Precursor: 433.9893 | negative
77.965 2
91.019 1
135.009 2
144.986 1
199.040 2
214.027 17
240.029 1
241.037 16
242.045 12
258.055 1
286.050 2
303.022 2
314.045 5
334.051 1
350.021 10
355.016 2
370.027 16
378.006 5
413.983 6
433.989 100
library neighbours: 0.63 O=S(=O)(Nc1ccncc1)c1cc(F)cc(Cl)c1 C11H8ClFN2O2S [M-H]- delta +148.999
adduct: [M-H]-
candidate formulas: C10H10ClF4N7O2S2 (+0.9 ppm), C14H7F5N5O2PS (-2.9 ppm), C20H7Cl2F4N3 (+2.9 ppm), C19H11ClFNO6S (-3.2 ppm), C13H14F4NO5PS2 (-4.9 ppm); 146 CHNOPSFCl formulas within 5 ppm
formula: C19H11ClFNO6S
name: PGAM1-IN-1
smiles: O=c1c2c(O)cccc2oc2cc(NS(=O)(=O)c3cccc(Cl)c3F)cc(O)c12
instrument: Orbitrap ID-X, MSn scans merged into one pseudo-MS2
collision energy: stepped or merged NCE 20/40/45/60
